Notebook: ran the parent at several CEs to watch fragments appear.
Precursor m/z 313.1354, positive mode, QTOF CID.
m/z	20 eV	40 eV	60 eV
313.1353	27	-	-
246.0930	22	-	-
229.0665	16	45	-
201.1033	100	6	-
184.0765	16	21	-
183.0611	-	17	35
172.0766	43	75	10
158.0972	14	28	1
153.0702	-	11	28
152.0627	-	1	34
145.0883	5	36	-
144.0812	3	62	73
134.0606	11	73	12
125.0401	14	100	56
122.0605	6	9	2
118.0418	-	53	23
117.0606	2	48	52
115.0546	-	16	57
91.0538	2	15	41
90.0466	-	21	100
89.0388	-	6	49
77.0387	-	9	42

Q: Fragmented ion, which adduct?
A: [M+H]+
Q: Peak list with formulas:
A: 246.0930 C14H13FNO2+, 229.0665 C14H10FO2+, 183.0611 C13H8F+, 153.0702 C12H9+, 145.0883 C10H11N+, 144.0812 C10H10N+, 125.0401 C7H6FO+, 118.0418 C8H6O+
Q: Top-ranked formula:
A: C18H17FN2O2
Q: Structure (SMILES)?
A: CC(C#N)CNC(=O)c1cccc(COc2cccc(F)c2)c1
